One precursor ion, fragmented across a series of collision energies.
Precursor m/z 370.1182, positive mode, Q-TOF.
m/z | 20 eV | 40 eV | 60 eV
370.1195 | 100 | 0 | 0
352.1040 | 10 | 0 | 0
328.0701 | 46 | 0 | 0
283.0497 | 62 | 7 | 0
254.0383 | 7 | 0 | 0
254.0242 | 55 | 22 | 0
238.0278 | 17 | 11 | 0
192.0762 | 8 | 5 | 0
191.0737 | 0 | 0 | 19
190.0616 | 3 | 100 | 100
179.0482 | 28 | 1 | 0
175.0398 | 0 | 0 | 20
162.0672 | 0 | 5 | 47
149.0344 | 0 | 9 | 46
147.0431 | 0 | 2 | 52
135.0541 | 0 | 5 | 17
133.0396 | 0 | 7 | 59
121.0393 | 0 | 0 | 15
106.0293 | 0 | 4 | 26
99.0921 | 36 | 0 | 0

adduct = [M+H]+
formula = C14H19N5O5S
smiles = c12ncc(S(=O)(=O)NCC(=O)NC(C)C)cc1c(=O)n(C)c(=O)n2C
name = 2-{1,3-dimethyl-2,4-dioxo-1H,2H,3H,4H-pyrido[2,3-d]pyrimidine-6-sulfonamido}-N-(propan-2-yl)acetamide
